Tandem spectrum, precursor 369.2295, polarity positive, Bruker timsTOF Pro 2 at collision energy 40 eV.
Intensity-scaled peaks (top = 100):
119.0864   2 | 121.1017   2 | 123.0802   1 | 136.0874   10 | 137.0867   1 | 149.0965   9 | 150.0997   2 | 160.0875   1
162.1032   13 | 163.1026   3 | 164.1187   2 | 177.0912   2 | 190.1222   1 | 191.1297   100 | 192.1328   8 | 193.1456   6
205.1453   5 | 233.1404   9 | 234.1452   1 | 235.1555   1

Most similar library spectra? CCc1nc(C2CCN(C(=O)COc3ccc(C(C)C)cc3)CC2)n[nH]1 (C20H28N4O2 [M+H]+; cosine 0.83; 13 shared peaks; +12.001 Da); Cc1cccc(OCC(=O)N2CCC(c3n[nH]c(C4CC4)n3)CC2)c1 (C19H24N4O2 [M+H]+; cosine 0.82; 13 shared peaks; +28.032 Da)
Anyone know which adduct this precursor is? [M+H]+
Give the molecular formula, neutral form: C21H28N4O2
Compound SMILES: Cc1cc(C)c(OCC(=O)N2CCCC(c3n[nH]c(C4CC4)n3)C2)c(C)c1
